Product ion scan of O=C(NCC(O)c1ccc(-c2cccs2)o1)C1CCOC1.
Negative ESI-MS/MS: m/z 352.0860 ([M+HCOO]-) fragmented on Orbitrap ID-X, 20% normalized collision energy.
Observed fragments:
44.998; 1.00
156.066; 0.52
306.080; 0.43 [C15H16NO4S-]
